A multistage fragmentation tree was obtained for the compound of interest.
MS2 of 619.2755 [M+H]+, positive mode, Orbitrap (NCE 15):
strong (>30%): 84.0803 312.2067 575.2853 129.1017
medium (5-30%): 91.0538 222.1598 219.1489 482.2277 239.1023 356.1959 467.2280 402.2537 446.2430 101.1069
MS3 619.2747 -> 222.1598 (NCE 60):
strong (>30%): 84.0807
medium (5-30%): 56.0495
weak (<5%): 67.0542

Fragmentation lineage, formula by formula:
C33H39N4O8+ -(C21H19NO7)-> C12H20N3O+
{"formula": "C33H38N4O8", "smiles": "O=C(CCC(NC(=O)OCc1ccccc1)C(=O)O)NCCCCC(NC(=O)OCc1ccccc1)C(=O)Nc1ccccc1"}
